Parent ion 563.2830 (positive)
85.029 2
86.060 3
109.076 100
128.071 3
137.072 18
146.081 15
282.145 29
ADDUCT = [2M+H]+
FORMULA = C13H19N3O4
RDBE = 6
SMILES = Cc1n[nH]c(C)c1CC(=O)N1CCOC(CC(=O)O)C1
INSTRUMENT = Bruker timsTOF Pro 2
COLLISION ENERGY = 60 eV
CCS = 229.9
